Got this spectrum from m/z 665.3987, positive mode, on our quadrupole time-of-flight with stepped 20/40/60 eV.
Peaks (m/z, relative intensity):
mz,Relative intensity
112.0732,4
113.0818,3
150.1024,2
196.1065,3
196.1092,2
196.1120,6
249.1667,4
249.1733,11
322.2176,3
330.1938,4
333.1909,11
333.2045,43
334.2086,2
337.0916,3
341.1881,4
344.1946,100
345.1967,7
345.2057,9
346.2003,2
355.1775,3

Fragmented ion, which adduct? [2M+Na]+. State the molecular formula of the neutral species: C17H27N3O3. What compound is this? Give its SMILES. COC1(C(C)NC(=O)c2cnc(C)nc2C(C)C)CCOCC1.
